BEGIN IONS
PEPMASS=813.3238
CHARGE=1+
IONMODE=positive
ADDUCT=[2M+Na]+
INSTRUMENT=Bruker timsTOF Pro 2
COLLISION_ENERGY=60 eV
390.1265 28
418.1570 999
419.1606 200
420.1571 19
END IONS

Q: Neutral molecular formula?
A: C22H25N3O2S
